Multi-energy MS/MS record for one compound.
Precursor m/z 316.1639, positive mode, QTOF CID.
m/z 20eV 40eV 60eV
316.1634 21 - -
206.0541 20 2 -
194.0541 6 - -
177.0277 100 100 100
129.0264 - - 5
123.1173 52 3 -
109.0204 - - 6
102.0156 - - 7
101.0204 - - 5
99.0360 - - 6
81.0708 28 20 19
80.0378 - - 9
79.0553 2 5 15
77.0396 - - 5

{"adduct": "[M+H]+", "fragments": "206.0541 C7H7F3N3O+; 177.0277 C6H4F3N2O+; 123.1173 C9H15+; 81.0708 C6H9+", "formula": "C15H20F3N3O", "smiles": "CC(C)C1N(C(=O)c2cc(C(F)(F)F)nn2C)CC12CCC2", "name": "2-[1-methyl-3-(trifluoromethyl)-1H-pyrazole-5-carbonyl]-1-(propan-2-yl)-2-azaspiro[3.3]heptane"}
